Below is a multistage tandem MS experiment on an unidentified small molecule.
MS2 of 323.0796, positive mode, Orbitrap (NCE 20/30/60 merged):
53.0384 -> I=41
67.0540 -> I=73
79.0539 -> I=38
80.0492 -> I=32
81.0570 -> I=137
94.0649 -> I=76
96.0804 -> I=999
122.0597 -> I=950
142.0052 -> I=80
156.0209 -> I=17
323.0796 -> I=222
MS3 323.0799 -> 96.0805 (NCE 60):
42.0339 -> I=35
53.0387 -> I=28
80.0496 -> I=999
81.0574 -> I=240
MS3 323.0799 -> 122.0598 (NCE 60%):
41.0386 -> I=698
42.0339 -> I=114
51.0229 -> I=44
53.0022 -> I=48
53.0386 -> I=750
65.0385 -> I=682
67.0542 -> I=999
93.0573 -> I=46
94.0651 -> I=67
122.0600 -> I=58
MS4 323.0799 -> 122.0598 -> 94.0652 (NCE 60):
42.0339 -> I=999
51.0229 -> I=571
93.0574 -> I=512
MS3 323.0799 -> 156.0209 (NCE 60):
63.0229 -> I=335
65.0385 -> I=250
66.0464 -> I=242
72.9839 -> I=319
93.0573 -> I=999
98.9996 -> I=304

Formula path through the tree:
C15H16ClN2O4+ -(C9H6ClNO4)-> C6H10N+
C15H16ClN2O4+ -(C8H8ClNO3)-> C7H8NO+ -(CO)-> C6H8N+
C15H16ClN2O4+ -(C8H9NO3)-> C7H7ClNO+
Adduct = [M+H]+
Formula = C15H15ClN2O4
Smiles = OC(=O)COc1ccc(NC(=O)c2cc(C)[nH]c2C)cc1Cl
